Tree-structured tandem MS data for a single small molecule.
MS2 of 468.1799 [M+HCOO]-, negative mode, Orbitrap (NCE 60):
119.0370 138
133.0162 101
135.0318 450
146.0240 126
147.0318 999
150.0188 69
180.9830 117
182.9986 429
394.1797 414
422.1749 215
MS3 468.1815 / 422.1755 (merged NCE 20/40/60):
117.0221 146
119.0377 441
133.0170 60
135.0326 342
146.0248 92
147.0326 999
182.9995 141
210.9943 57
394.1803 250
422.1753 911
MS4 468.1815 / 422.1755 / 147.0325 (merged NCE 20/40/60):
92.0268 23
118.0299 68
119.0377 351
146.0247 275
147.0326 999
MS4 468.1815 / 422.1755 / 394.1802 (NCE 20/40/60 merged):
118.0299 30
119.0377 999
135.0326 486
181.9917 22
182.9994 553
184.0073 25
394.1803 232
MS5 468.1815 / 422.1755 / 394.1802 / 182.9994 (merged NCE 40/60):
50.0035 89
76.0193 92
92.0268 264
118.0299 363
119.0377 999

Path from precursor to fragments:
C21H30N3O7S-, minus CH2O2 gives C20H28N3O5S-, minus C12H23N2O3S gives C8H5NO2-
C21H30N3O7S-, minus CH2O2 gives C20H28N3O5S-, minus CO gives C19H28N3O4S-, minus C12H23N2O gives C7H5NO3S-
Q: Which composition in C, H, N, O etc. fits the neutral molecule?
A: C20H29N3O5S
Q: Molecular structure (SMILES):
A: CCCN(CCC)C(=O)C1CCN(S(=O)(=O)c2ccc3c(c2)NC(=O)CO3)CC1
